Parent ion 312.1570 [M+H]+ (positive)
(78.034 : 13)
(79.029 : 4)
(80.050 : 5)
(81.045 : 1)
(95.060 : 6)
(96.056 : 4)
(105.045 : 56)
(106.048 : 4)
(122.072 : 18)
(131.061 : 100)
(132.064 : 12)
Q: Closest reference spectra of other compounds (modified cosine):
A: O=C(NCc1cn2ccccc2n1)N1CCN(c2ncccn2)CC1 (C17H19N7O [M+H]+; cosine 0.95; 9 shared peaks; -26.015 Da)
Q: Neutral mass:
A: 311.1495
Q: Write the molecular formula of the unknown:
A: C15H17N7O
Q: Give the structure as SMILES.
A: c1cccc2nc(CNC(=O)NCCNc3ncccn3)cn12
Q: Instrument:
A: Bruker timsTOF Pro 2
Q: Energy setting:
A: 60 eV
Q: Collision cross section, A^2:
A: 171.9
